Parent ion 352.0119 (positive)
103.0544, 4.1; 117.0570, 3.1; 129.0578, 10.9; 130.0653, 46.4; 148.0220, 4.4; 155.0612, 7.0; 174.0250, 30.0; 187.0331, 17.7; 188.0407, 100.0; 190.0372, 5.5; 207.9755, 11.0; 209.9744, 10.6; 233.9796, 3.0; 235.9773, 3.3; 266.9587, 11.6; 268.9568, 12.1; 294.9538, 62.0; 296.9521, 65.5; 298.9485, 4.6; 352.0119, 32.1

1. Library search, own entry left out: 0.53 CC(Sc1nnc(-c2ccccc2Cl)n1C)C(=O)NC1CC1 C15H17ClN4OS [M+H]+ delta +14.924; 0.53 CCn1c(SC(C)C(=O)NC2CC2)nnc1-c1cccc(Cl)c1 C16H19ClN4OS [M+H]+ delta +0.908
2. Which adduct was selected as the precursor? [M+H]+
3. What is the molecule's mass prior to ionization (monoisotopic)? 351.0041
4. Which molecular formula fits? C14H14BrN3OS
5. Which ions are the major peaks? 294.9538 C11H8BrN2OS+; 266.9587 C10H8BrN2S+; 188.0407 C10H8N2S+; 187.0331 C10H7N2S+; 174.0250 C9H6N2S+
6. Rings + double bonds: 9
7. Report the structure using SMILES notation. O=C(CSc1nccn1-c1ccc(Br)cc1)NC1CC1
8. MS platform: Bruker timsTOF Pro 2
9. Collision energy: 20/40/60 eV combined
10. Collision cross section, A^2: 175.2
